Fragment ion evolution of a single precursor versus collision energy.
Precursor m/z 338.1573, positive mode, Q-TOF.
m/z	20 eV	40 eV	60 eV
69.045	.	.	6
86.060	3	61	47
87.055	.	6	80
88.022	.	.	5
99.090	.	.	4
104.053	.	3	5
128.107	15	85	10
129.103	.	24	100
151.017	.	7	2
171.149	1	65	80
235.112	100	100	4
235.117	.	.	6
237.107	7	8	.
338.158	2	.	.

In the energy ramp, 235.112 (C9H19N2O3S+) starts as the base peak and 129.103 (C6H13N2O+) ends as it.
Question: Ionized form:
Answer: [M+H]+
Question: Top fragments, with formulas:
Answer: 235.112 C9H19N2O3S+; 171.149 C9H19N2O+; 129.103 C6H13N2O+; 128.107 C7H14NO+; 86.060 C4H8NO+
Question: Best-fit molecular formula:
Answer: C13H27N3O3S2
Question: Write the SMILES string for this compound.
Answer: CCCN(CCC)C(=O)NCCS(=O)(=O)N1CCSCC1
